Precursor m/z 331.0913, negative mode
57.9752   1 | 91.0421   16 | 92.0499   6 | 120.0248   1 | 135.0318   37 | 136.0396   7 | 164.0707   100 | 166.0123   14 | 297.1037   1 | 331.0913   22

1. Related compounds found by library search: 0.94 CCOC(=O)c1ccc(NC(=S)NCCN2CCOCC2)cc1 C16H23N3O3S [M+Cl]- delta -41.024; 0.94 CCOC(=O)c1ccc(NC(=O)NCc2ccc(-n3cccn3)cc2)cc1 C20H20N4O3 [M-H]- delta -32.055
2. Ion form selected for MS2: [M-H]-
3. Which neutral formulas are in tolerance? C17H17FN2O2S (-2.7 ppm), C9H19ClF2N6OS (-3.6 ppm), C15H16F4N2S (+4.6 ppm); 42 CHNOPSFCl formulas within 5 ppm
4. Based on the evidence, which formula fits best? C17H17FN2O2S
5. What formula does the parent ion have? C17H16FN2O2S-
6. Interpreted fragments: 164.0707 C9H10NO2-; 135.0318 C7H5NO2-; 91.0421 C6H5N-
7. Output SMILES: CCOC(=O)c1ccc(NC(=S)NCc2ccc(F)cc2)cc1
8. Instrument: Orbitrap ID-X
9. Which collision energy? stepped or merged NCE 15/20/60
